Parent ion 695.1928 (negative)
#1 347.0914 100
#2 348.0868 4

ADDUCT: [2M-H]-
NEUTRAL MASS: 348.0989
FORMULA: C16H17ClN4O3
PRECURSOR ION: C32H33Cl2N8O6-
INSTRUMENT: Bruker timsTOF Pro 2
COLLISION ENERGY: stepped 20/40/60 eV
CCS: 245.2
